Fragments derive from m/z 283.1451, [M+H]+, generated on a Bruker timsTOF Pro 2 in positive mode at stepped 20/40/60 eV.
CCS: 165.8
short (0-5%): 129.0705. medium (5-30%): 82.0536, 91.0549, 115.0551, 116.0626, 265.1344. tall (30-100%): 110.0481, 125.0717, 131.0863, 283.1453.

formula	C17H18N2O2
groups	amide, methoxy, benzene ring, pyridine
smiles	COc1cccnc1NC(=O)Cc1ccc2c(c1)CCC2
